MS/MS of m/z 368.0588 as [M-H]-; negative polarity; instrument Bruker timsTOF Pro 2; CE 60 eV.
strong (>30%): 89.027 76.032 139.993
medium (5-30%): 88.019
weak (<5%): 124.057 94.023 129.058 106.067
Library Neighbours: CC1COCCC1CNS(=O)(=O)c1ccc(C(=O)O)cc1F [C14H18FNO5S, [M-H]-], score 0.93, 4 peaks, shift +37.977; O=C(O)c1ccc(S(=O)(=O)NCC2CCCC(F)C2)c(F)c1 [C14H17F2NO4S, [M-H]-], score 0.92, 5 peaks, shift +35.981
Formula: C14H15F4NO4S
Rdbe: 6
Name: 3-fluoro-4-{[2-(trifluoromethyl)cyclohexyl]sulfamoyl}benzoic acid
Smiles: O=C(O)c1ccc(S(=O)(=O)NC2CCCCC2C(F)(F)F)c(F)c1
